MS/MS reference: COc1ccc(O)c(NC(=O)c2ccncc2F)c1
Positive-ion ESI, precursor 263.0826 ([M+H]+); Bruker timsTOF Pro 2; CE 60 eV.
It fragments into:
96.024:41,
97.034:74,
98.041:100,
110.060:25,
111.044:36,
123.036:72,
131.064:28,
171.056:31
CCS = 160.6
